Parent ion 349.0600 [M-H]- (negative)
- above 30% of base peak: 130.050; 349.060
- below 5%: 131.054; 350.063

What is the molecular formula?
C16H15ClN2O5
Annotate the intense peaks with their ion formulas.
130.050 C5H8NO3-
Write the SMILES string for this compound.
O=C(O)C1CN(C(=O)Cc2coc(-c3ccc(Cl)cc3)n2)CCO1
Instrument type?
Bruker timsTOF Pro 2
Energy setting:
20 eV
CCS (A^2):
186.1
